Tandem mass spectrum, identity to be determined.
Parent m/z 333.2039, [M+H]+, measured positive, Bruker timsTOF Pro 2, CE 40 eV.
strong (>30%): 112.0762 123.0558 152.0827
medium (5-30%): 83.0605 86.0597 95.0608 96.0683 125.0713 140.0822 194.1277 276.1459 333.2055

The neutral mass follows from [M+H]+ as 333.2039 - 1.0073 = 332.1966 Da.
Formula: C16H24N6O2, +1.7 ppm, RDBE 8 (one of 28 candidates at 10 ppm).
Here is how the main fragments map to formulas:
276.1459 C13H18N5O2+, loss of C3H7N
152.0827 C7H10N3O+, loss of C9H15N3O
125.0713 C6H9N2O+, loss of C10H16N4O
123.0558 C6H7N2O+, loss of C10H18N4O
112.0762 C6H10NO+, loss of C10H15N5O
Proposed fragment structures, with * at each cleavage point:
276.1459 *OC(CNC(=O)Cn1ccnc1C)C(*)c1ccnn1C
152.0827 *CNC(=O)Cn1ccnc1C
125.0713 *C(=O)Cn1ccnc1C
123.0558 *C(=O)Cn1ccnc1C
The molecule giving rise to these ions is c1cnn(C)c1C1C(CNC(=O)Cn2ccnc2C)OCCN1C (C16H24N6O2).
This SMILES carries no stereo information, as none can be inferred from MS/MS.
